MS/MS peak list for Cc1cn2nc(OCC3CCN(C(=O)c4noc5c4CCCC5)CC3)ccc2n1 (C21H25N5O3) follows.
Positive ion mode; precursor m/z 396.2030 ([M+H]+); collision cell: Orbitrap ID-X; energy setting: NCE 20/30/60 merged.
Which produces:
396.203:24[C21H26N5O3+] 299.113:23 247.143:100[C14H19N2O2+] 168.065:41 151.086:2[C8H11N2O+] 150.066:44[C7H8N3O+] 124.075:6[C7H10NO+] 122.060:4[C7H8NO+] 98.096:19[C6H12N+] 96.080:2[C6H10N+] 94.065:2[C6H8N+] 81.069:3[C6H9+] 79.054:3[C6H7+]
